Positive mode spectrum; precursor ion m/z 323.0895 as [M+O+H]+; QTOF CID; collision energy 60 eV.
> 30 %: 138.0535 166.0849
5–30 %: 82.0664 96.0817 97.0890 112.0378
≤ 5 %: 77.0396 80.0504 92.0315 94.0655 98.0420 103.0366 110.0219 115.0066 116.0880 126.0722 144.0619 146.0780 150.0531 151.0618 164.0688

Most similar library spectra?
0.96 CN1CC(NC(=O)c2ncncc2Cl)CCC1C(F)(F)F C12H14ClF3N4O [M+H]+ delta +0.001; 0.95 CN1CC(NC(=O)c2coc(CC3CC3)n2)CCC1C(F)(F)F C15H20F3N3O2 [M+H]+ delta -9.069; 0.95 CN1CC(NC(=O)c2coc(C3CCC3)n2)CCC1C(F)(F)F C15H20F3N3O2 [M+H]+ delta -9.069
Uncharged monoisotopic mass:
306.0886
What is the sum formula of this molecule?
C11H18N2O6S
Which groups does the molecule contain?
carboxylic acid; amide; sulfonamide; morpholine; pyrrolidine
Connectivity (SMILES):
CS(=O)(=O)N1CCCC1C(=O)N1CCOC(C(=O)O)C1
Compound:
4-(1-methanesulfonylpyrrolidine-2-carbonyl)morpholine-2-carboxylic acid
